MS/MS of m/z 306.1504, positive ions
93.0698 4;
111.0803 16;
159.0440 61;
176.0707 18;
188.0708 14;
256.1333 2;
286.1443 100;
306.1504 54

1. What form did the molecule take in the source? [M+H]+
2. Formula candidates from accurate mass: C17H20FNO3 (+1.3 ppm), C7H18F3N7O3 (+2.6 ppm), C12H21ClFN5O (+4.1 ppm); 14 CHNOPSFCl formulas within 5 ppm
3. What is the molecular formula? C17H20FNO3
4. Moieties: amide; benzene ring; furan
5. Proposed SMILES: Cc1cccc2oc(C(=O)NCC3(CF)CCOCC3)cc12
6. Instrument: Orbitrap ID-X
7. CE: NCE 20
